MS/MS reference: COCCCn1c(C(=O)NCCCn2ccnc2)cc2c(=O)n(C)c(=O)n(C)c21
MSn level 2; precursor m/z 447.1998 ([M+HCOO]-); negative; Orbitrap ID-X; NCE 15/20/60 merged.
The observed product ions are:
- strong (>30%): 401.1938 [C19H25N6O4-], 178.0614 [C8H8N3O2-], 329.1360 [C15H17N6O3-]
- medium (5-30%): 163.0375, 261.0982 [C12H13N4O3-], 67.0295 [C3H3N2-], 369.1672 [C18H21N6O3-], 233.0671 [C10H9N4O3-], 221.0671 [C9H9N4O3-], 44.9977
- weak (<5%): 177.0537
